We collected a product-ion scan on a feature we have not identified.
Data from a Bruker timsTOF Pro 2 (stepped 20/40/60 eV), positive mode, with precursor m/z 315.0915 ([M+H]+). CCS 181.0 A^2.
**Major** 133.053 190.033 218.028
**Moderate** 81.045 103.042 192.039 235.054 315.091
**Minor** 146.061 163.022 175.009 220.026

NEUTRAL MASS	314.0837
PRECURSOR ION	C15H15N4O2S+
FRAGMENTS	235.054 C11H11N2O2S+; 218.028 C11H8NO2S+; 190.033 C10H8NOS+
FORMULA	C15H14N4O2S
RDBE	11
GROUPS	amide; methoxy; benzene ring; imidazole; thiazole
SMILES	COc1ccc(-c2ncc(C(=O)NCc3ncc[nH]3)s2)cc1
